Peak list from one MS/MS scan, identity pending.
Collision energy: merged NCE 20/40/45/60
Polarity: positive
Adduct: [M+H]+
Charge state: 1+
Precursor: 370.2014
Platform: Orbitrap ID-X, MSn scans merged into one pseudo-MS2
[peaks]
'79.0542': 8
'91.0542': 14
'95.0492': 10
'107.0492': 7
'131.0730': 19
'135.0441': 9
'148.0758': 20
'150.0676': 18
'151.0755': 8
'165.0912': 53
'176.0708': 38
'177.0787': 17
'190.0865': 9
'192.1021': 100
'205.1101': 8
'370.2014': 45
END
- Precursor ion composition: C22H28NO4+
- Which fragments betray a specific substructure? 91.0542 = benzyl/tropylium
- Chemical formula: C22H27NO4
- Chemical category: Alkaloids and derivatives / Protoberberine alkaloids and derivatives
- Top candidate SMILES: COc1cc2c(cc1OC)C1C(C)c3ccc(OC)c(OC)c3CN1CC2
- Identified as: Corydaline
- Genus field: Corydalis
